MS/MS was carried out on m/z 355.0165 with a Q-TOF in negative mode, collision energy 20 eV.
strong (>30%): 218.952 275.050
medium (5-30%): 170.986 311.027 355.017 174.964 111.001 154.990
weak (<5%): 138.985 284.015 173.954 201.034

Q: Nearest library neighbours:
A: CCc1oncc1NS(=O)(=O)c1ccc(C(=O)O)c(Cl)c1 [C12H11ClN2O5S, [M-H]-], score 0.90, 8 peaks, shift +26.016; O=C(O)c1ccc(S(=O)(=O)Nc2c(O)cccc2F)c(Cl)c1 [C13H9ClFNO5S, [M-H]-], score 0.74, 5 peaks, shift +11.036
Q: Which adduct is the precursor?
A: [M-H]-
Q: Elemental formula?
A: C14H13ClN2O5S
Q: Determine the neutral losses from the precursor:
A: CO2 (carbon dioxide) to 311.027
Q: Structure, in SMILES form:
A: n1oc(C2CC2)c(NS(=O)(=O)c2ccc(C(=O)O)c(Cl)c2)c1C
Q: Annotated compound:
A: 2-chloro-4-[(5-cyclopropyl-3-methyl-1,2-oxazol-4-yl)sulfamoyl]benzoic acid
